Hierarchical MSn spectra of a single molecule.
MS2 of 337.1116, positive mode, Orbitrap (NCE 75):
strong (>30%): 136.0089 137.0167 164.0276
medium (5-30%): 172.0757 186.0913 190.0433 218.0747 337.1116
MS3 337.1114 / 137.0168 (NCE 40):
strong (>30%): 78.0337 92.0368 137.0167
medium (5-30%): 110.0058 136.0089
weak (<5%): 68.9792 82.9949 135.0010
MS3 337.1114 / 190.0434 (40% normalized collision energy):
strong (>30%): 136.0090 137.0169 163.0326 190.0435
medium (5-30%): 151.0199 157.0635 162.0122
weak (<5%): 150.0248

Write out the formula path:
C18H17N4OS+, minus C12H12N2O gives C6H5N2S+
C18H17N4OS+, minus C9H9NO gives C9H8N3S+
Which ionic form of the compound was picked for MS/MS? [M+H]+. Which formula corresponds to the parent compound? C18H16N4OS. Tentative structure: c1ccc2oc(C3CCCN(c4nc5cnccc5s4)C3)nc2c1.
